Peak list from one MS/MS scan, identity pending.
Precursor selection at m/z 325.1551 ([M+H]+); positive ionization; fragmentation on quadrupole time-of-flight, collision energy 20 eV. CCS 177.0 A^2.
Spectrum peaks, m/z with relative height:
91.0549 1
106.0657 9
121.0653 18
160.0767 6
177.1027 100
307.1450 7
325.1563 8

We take [M+H]+, so the intact neutral weighs 325.1551 - 1.0073 = 324.1478 Da.
Accurate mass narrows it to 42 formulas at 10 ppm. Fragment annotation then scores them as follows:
C12H20N8OS -0.8 ppm, 100%
C19H20N2O3 +1.3 ppm, 100%
C9H18F2N8O3 +2.6 ppm, 100%
C14H21ClN6O +4.0 ppm, 100%
Candidate C19H20N2O3 preferred (+1.3 ppm, RDBE 11); candidates such as C12H20N8OS achieve the same coverage only with more heteroatom kinds.
So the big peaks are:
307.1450 C19H19N2O2+, loss of water (H2O)
177.1027 C10H13N2O+, loss of C9H8O2
160.0767 C10H10NO+, loss of C9H11NO2
121.0653 C8H9O+, loss of C11H12N2O2
106.0657 C7H8N+, loss of C12H13NO3
Which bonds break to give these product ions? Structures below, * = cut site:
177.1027 *NC1CCN(c2ccccc2)C1=O
160.0767 *C1CCN(c2ccccc2)C1=O
121.0653 *Cc1ccccc1OC
106.0657 *CN(*)c1ccccc1
Verdict: COc1ccccc1CC(=O)NC1CCN(c2ccccc2)C1=O (formula C19H20N2O3).
